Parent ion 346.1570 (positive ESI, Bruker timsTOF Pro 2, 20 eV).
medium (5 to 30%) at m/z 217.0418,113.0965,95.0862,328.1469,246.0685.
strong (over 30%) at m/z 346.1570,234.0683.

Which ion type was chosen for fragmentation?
[M+H]+
Which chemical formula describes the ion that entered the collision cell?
C18H21FN3O3+
m/z 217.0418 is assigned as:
C11H6FN2O2+
Suggest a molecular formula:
C18H20FN3O3
Total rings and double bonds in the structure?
10
Best-matching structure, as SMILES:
CC1(CNC(=O)c2ccc(=O)n(-c3ccccc3F)n2)CCCCO1
